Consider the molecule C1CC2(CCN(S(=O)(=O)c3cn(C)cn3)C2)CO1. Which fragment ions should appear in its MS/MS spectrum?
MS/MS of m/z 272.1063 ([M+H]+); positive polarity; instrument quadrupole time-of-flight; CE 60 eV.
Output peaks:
mzs: [81.044,145.007,82.065,82.052,96.082,77.039,95.048,83.062,108.081,93.058,74.005]
intensities: [1.00,0.59,0.41,0.33,0.32,0.23,0.15,0.13,0.13,0.13,0.12]
ann: ["C4H5N2+","C4H5N2O2S+","C5H8N+","C4H6N2+","C6H10N+","C6H5+","C6H7O+","C4H7N2+","C7H10N+","C6H7N+","C2H4NS+"]
Collision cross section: 162.0
